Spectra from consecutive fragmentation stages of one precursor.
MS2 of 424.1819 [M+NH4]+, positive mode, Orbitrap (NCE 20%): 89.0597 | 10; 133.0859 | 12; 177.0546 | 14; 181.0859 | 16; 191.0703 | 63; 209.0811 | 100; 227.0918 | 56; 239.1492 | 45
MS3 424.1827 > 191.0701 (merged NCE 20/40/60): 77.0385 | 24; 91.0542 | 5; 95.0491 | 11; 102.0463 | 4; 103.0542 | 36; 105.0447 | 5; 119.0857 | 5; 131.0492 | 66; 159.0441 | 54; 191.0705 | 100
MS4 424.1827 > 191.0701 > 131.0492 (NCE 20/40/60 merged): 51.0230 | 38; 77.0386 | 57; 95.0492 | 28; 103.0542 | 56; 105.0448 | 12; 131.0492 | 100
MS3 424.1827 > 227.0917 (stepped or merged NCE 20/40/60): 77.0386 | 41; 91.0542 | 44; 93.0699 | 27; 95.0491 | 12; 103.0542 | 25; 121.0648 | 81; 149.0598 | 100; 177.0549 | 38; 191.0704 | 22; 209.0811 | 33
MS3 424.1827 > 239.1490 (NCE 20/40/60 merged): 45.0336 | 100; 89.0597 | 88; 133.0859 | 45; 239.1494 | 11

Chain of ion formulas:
C17H30NO11+ -(C6H19NO8)-> C11H11O3+ -(C2H4O2)-> C9H7O+
C17H30NO11+ -(C6H15NO6)-> C11H15O5+
Formula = C17H26O11
Name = Shanzhiside methyl ester
Smiles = COC(=O)C1=COC(OC2OC(CO)C(O)C(O)C2O)C2C1C(O)CC2(C)O
Reported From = Barleria lupulina, Lamium amplexicaule, Phlomoides rotata, among others
